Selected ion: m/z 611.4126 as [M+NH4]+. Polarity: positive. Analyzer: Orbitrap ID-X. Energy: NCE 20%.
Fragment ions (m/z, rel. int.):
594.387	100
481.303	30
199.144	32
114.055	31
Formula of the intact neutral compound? C30H51N5O7. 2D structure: CCC(C)C1NC(=O)C2CCCN2C(=O)C(CC(C)C)OC(=O)CCNC(=O)C(C)N(C)C(=O)C(C(C)C)N(C)C1=O. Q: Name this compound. Destruxin B.
